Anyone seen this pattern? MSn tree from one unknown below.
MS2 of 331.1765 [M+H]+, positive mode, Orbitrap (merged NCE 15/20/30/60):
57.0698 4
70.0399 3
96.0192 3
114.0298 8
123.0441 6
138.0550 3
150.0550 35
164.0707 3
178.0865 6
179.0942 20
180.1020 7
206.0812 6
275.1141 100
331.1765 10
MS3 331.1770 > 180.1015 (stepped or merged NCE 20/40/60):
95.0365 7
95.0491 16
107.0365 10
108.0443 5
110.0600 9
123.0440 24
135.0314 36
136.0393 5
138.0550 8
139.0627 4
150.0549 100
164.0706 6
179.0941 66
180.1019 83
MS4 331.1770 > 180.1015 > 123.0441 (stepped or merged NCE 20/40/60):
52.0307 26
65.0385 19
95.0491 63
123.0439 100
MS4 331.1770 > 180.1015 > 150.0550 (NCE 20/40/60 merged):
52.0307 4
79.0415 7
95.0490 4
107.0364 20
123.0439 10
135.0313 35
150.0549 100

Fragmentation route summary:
C17H23N4O3+ -(C7H9N3O)-> C10H14NO2+ -(C3H7N)-> C7H7O2+
C17H23N4O3+ -(C7H9N3O)-> C10H14NO2+ -(C2H6)-> C8H8NO2+
What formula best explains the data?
C17H22N4O3
Connectivity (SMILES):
COc1ccc2c(c1)N(C(=O)c1ncn(C(C)(C)C)n1)CC(C)O2
